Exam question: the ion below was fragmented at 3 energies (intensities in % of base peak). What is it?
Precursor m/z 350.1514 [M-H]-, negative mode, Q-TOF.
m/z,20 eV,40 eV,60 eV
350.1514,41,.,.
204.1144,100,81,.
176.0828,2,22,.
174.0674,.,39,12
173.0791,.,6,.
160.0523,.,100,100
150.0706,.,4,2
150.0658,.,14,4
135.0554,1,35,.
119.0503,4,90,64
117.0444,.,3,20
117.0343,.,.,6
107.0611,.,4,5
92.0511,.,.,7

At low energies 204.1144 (C11H14N3O-) dominates the spectrum; 160.0523 (C8H6N3O-) does so at high energies.
1. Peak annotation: 204.1144 C11H14N3O-, 174.0674 C9H8N3O-, 160.0523 C8H6N3O-, 119.0503 C8H7O-, 117.0444 C7H5N2-
2. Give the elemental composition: C20H21N3O3
3. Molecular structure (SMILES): NC(=O)c1ccc(N2CCCC2)c(NC(=O)C2Cc3ccccc3O2)c1
